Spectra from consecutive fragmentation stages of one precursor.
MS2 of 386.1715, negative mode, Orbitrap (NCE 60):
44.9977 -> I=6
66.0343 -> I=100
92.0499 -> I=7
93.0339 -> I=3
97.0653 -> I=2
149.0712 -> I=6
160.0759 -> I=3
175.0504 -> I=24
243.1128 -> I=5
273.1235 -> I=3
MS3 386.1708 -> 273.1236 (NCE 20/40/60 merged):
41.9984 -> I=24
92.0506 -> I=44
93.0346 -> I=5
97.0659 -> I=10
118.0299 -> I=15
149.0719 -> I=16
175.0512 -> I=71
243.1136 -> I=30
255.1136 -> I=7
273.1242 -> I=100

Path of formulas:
C20H24N3O5- -(C5H7NO2)-> C15H17N2O3-
{"adduct": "[M+HCOO]-", "formula": "C19H23N3O3", "smiles": "C1COCCC1(CC(=O)Nc1cccc(C(=O)NC)c1)n1cccc1"}
